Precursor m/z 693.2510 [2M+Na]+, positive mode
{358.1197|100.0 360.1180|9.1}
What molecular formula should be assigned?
C16H21N3O3S
Assign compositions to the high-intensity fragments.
358.1197 C16H21N3NaO3S+
Instrument:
Bruker timsTOF Pro 2
Energy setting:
40 eV
Collision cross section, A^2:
247.4
